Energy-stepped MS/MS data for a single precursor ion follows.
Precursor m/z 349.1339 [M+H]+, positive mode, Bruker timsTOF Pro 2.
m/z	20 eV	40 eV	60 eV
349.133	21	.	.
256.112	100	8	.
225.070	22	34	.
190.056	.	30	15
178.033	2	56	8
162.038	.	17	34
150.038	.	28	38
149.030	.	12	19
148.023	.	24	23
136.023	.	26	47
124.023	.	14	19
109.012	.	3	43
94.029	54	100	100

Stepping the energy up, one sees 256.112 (C11H18N3O2S+) lose its lead to 94.029 (C5H4NO+).
1. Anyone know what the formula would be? C16H20N4O3S
2. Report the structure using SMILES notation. CNS(=O)(=O)c1ccccc1N1CCN(C(=O)c2ccc[nH]2)CC1
